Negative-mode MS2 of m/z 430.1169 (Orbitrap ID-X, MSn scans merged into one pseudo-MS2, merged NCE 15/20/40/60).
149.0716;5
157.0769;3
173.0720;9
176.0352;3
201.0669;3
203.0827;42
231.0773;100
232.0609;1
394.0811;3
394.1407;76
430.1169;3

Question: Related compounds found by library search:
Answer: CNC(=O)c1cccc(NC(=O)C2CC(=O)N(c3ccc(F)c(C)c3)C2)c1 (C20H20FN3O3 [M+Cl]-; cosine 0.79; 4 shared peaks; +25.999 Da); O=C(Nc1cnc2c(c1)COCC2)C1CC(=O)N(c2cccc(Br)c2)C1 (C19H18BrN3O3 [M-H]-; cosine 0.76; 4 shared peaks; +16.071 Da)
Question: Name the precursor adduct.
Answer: [M+Cl]-
Question: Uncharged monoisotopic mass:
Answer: 395.1481
Question: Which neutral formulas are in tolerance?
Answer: C21H21N3O5 (-1.6 ppm), C16H30ClN3O2S2 (+1.8 ppm), C13H29Cl2F2N5S (-3.5 ppm); 60 CHNOPSFCl formulas within 5 ppm
Question: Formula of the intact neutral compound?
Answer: C21H21N3O5
Question: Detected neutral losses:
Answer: ClH (hydrogen chloride) to 394.1407
Question: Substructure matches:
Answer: amide; lactam; benzene ring; pyridine
Question: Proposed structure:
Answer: O=C(Nc1cnc2c(c1)COCC2)C1CC(=O)N(c2ccc3c(c2)OCCO3)C1
Question: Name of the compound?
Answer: 1-(2,3-dihydro-1,4-benzodioxin-6-yl)-5-oxo-N-{5H,7H,8H-pyrano[4,3-b]pyridin-3-yl}pyrrolidine-3-carboxamide
